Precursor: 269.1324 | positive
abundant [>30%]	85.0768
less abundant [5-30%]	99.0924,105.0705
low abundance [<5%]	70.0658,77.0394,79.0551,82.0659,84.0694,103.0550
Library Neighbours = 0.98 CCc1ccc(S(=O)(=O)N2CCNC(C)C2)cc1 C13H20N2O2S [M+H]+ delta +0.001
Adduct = [M+H]+
Candidate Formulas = C13H17F5 (+0.3 ppm), C10H21FN2O3S (-2.1 ppm), C13H20N2O2S (+2.1 ppm); 18 CHNOPSFCl formulas within 10 ppm
Formula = C13H20N2O2S
Fragments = 105.0705 C8H9+; 99.0924 C5H11N2+; 85.0768 C4H9N2+
Smiles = N1(S(=O)(=O)c2ccccc2CC)CCNCC1C
Name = 1-(2-ethylbenzenesulfonyl)-2-methylpiperazine
Instrument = Bruker timsTOF Pro 2
Collision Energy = 40 eV
Ccs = 161.2
